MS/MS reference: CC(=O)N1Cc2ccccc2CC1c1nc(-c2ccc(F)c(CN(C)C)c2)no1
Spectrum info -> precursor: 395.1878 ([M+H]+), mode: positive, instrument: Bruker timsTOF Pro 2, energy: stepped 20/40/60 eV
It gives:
103.055 12
128.050 37
130.066 30
132.081 39
134.041 21
174.091 14
263.099 8
395.189 100
